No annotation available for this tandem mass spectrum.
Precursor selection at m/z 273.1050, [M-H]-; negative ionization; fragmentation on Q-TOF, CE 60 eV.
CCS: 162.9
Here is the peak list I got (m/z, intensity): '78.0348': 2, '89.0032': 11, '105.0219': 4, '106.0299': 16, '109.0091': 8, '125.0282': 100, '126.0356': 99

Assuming [M-H]-, what neutral mass results? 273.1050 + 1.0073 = 274.1123 Da.
Of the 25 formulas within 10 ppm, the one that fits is C15H15FN2O2 (+1.9 ppm, RDBE 9).
What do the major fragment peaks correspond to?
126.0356 C6H5FNO-, loss of C9H9NO
125.0282 C6H4FNO-, loss of C9H10NO
109.0091 C6H2FO-, loss of C9H12N2O
106.0299 C6H4NO-, loss of C9H10FNO
105.0219 C6H3NO-, loss of C9H11FNO
89.0032 C6HO-, loss of C9H13FN2O
Identification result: N-(5-fluoro-2-hydroxyphenyl)-4-(pyridin-2-yl)butanamide (C15H15FN2O2) with SMILES C(CCc1ccccn1)C(=O)Nc1cc(F)ccc1O.
